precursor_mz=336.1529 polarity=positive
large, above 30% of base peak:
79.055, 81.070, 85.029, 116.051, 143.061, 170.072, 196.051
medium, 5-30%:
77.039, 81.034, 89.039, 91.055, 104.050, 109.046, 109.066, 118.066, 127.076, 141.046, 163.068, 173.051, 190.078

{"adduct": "[M+H]+", "neutral_mass": "335.1445", "candidate_formulas": "C11H25Cl2F2N5 (+0.3 ppm), C17H19F2N3O2 (+3.3 ppm), C12H20ClF2N7 (+5.8 ppm); 42 CHNOPSFCl formulas within 10 ppm", "formula": "C17H19F2N3O2", "precursor_ion": "C17H20F2N3O2+", "smiles": "C(CC1CCCO1)C(=O)Nc1cnn(-c2ccccc2)c1C(F)F", "instrument": "Bruker timsTOF Pro 2", "collision_energy": "60 eV", "ccs": "180.5"}
